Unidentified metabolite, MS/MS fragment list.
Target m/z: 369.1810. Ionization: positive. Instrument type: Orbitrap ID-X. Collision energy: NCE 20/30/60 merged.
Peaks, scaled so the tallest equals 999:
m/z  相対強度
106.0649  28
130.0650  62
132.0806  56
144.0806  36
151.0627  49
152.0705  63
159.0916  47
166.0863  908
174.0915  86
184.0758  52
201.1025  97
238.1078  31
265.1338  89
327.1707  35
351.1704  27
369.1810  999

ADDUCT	[M+H]+
FORMULA	C21H24N2O4
SMILES	CC=C1CN2C3Cc4c([nH]c5ccccc45)C2(O)CC1C3(CO)C(=O)OC
NAME	19Z-16-epi-Voacarpine
REPORTED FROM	Gelsemium elegans, Gelsemium sempervirens
